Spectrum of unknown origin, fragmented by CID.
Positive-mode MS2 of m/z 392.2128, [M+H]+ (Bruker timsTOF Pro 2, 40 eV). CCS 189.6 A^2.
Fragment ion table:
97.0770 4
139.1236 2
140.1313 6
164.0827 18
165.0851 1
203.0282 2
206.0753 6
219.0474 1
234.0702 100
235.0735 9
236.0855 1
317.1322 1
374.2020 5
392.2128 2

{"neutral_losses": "H2O (water) to 374.2020", "formula": "C19H29N5O2S", "smiles": "Cc1nn(C)c(=O)c(-c2nc(CN3CCN(CC(C)(C)O)CC3)cs2)c1C"}
